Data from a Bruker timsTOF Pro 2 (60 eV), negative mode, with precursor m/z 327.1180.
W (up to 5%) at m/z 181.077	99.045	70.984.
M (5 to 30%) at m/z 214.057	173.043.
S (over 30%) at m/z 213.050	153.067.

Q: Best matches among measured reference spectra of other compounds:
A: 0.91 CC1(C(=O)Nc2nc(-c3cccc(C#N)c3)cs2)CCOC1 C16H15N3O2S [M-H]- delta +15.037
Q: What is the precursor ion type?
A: [M-H]-
Q: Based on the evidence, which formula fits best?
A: C18H20N2O2S
Q: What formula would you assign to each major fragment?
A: 214.057 C12H10N2S-, 213.050 C12H9N2S-, 99.045 C5H7O2-
Q: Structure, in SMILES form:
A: O=C(Nc1nc(-c2ccc3c(c2)CCC3)cs1)C1CCCOC1
Q: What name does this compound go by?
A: N-[4-(2,3-dihydro-1H-inden-5-yl)-1,3-thiazol-2-yl]oxane-3-carboxamide
